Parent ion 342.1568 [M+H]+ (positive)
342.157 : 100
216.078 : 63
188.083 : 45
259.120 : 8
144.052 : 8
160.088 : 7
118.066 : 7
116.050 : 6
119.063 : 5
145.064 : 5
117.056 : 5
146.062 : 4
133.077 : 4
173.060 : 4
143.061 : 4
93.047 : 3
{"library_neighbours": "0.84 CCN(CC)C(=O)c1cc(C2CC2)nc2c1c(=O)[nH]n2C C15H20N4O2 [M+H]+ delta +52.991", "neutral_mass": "341.1488", "formula": "C17H19N5O3", "groups": "amide; pyridine; pyrazole", "smiles": "Cc1cc(CN(C)C(=O)c2cc(C3CC3)nc3c2c(=O)[nH]n3C)no1", "instrument": "Bruker timsTOF Pro 2", "collision_energy": "20/40/60 eV combined", "ccs": "180.2"}
